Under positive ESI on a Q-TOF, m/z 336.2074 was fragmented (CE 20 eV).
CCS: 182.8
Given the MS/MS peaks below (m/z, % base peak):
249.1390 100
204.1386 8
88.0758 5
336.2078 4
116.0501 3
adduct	[M+H]+
formula	C21H25N3O
smiles	Cc1cccc(C(CNCc2cccc(C#N)c2)N2CCOCC2)c1
